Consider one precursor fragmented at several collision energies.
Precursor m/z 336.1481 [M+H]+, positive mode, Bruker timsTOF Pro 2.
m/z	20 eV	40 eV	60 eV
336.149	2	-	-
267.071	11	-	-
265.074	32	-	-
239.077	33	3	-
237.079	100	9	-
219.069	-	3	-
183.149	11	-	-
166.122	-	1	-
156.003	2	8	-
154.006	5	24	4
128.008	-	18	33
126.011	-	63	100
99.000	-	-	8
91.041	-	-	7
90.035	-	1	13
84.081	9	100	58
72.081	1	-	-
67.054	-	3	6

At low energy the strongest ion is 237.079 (C12H14ClN2O+), but at high energy 126.011 (C6H5ClN+) outgrows it.
fragments	265.074 C13H14ClN2O2+; 237.079 C12H14ClN2O+; 183.149 C10H19N2O+; 154.006 C7H5ClNO+; 126.011 C6H5ClN+; 90.035 C6H4N+; 84.081 C5H10N+
formula	C17H22ClN3O2
name	1-[2-(5-chloropyridin-2-yl)acetamido]-N-(cyclopropylmethyl)cyclopentane-1-carboxamide
smiles	O=C(Cc1ccc(Cl)cn1)NC1(C(=O)NCC2CC2)CCCC1
